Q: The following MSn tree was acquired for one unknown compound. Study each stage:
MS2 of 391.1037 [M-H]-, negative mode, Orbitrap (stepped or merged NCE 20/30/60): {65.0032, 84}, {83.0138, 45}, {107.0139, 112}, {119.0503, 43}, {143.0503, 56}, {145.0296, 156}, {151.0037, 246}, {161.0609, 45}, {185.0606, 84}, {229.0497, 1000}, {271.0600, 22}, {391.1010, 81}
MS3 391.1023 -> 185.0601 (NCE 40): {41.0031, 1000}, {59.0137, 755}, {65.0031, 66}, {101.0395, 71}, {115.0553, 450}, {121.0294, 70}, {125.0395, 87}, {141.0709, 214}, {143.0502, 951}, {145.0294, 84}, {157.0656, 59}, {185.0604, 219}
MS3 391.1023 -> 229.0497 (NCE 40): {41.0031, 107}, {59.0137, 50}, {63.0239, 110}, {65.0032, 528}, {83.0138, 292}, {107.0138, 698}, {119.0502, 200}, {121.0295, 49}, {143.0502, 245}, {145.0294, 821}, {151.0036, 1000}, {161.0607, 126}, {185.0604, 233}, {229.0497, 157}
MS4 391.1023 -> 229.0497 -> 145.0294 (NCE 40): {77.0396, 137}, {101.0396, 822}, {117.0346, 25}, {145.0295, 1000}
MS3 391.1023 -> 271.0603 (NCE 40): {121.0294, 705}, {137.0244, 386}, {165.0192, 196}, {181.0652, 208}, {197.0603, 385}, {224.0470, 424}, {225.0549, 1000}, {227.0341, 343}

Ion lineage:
C19H19O9- -(C7H10O7)-> C12H9O2-
C19H19O9- -(C6H10O5)-> C13H9O4-
C19H19O9- -(C4H8O4)-> C15H11O5-
- Formula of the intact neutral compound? C19H20O9
- Suggested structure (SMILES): O=C(c1ccccc1)c1c(O)cc(O)cc1OC1OC(CO)C(O)C(O)C1O
- Identity: garcimangosone D
- Where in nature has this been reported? Asemeia floribunda, Hypericum thasium, among others
